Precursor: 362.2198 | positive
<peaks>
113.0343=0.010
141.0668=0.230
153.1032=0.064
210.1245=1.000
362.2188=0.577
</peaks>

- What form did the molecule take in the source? [M+H]+
- what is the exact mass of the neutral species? 361.2114
- Composition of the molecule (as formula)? C18H27N5O3
- Candidate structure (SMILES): CN(C)Cc1cc(OC2CCN(CCCN3C(=O)CNC3=O)C2)ccn1
- MS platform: Bruker timsTOF Pro 2
- Energy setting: 20 eV
- CCS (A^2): 186.6
